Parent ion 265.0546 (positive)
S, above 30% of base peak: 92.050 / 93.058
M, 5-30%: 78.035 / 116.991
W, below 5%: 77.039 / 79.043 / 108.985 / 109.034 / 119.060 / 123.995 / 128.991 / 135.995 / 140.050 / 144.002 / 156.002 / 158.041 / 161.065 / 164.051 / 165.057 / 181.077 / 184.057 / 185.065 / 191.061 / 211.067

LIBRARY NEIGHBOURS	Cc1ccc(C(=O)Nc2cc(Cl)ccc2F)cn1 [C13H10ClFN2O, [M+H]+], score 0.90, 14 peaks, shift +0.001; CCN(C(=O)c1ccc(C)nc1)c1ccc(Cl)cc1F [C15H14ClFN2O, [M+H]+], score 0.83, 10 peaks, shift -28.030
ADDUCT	[M+H]+
FORMULA	C13H10ClFN2O
FRAGMENTS	144.002 C6H4ClFN+; 128.991 C6H3ClF+; 108.985 C6H2Cl+
SMILES	O=C(Nc1cccc(Cl)c1F)c1ccc(C)nc1
INSTRUMENT	Bruker timsTOF Pro 2
COLLISION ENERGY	60 eV
CCS	161.0
